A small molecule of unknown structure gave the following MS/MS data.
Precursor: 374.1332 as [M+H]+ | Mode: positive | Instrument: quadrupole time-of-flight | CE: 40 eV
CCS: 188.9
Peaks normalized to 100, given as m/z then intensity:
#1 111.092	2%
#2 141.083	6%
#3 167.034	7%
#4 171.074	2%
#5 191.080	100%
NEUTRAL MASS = 373.1249
PRECURSOR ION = C16H19F3N3O4+
FRAGMENTS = 191.080 C8H10F3N2+; 167.034 C8H7O4+
FORMULA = C16H18F3N3O4
RDBE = 8
SMILES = O=C(O)c1cc(C(=O)NC(c2c(C)nn(C)c2C)C(F)(F)F)oc1CC
